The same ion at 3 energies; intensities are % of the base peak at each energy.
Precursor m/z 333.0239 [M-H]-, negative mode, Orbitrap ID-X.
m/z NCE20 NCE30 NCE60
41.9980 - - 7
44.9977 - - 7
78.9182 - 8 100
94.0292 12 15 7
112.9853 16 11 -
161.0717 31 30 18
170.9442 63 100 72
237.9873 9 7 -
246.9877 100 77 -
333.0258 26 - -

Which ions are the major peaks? 170.9442 C6H4BrO-, 161.0717 C9H9N2O-, 78.9182 Br-
Best-fit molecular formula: C15H15BrN2O2
In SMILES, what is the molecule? CC(C)(Oc1ccc(Br)cc1)C(=O)Nc1cccnc1
